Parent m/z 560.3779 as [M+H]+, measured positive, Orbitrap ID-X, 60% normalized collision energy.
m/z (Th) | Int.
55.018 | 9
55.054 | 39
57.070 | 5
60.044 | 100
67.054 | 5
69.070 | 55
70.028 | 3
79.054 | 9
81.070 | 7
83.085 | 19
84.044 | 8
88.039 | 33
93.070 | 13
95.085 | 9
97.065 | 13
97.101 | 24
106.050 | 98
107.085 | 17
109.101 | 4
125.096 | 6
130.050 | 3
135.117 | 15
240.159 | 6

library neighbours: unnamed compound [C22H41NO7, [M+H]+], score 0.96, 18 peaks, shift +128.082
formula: C29H53NO9
smiles: CC(C)CCCCC(CC(=O)NC(CO)C(=O)O)OC(=O)CC(CCC(C)C)OC(=O)CC(O)CCC(C)C
